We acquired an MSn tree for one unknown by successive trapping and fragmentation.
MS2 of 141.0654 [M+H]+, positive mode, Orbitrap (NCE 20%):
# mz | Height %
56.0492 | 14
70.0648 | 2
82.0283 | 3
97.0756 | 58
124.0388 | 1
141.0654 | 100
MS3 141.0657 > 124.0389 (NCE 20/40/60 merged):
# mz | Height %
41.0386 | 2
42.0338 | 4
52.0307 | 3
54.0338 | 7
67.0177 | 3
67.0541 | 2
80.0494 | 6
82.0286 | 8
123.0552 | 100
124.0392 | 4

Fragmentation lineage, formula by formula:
C6H9N2O2+ -(H3N)-> C6H6NO2+
1. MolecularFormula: C6H8N2O2
2. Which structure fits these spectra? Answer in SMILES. Cc1nn(C)cc1C(=O)O
3. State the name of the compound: 1,3-Dimethyl-1H-pyrazole-4-carboxylic acid
